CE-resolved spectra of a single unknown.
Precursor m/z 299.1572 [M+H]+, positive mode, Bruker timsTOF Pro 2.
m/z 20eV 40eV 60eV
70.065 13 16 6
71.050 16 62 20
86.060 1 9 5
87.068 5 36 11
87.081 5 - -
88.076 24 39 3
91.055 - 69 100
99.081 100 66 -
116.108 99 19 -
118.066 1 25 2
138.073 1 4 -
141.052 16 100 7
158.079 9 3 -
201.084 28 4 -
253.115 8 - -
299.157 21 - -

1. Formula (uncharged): C15H20F2N2O2
2. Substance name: rac-1-(2,2-difluoro-1-phenylethyl)-3-[(1R,2S)-2-ethoxy-2-methylcyclopropyl]urea
3. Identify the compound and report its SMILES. CCOC1(C)CC1NC(=O)NC(c1ccccc1)C(F)F
